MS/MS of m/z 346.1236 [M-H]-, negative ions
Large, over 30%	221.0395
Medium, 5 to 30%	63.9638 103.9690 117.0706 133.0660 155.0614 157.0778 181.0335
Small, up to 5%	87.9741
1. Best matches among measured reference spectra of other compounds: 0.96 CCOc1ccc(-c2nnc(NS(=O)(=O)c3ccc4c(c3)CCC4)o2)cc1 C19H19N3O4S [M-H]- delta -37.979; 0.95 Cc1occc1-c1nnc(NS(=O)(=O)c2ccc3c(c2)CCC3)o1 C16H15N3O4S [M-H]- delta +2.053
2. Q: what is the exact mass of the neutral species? 347.1304
3. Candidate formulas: C17H21N3O3S (+1.5 ppm), C14H28ClF2NS2 (-3.2 ppm), C20H17F4N (+3.4 ppm), C13H27ClFNO4S (-7.1 ppm); 71 CHNOPSFCl formulas within 10 ppm
4. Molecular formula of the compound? C17H21N3O3S
5. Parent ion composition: C17H20N3O3S-
6. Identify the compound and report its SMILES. O=S(=O)(Nc1nnc(CC2CCCC2)o1)c1ccc2c(c1)CCC2
7. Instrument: Bruker timsTOF Pro 2
8. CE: 60 eV
9. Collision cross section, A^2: 186.6
